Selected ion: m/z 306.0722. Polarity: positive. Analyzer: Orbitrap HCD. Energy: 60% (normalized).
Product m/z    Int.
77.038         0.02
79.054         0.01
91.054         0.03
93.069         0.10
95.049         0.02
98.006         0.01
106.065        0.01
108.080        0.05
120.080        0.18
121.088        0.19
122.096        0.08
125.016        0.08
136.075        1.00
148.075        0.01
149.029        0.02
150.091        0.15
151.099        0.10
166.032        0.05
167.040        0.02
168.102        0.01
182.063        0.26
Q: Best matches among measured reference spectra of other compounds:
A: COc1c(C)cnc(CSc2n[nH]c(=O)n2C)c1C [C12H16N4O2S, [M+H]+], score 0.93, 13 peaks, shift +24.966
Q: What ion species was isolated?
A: [M+H]+
Q: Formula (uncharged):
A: C14H15N3OS2
Q: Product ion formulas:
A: 182.063 C9H12NOS+, 150.091 C9H12NO+, 136.075 C8H10NO+, 121.088 C8H11N+, 120.080 C8H10N+
Q: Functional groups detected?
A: methoxy, thioether, pyridine, thiophene, imidazole
Q: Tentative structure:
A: COc1c(C)cnc(CSc2nc3sccc3[nH]2)c1C
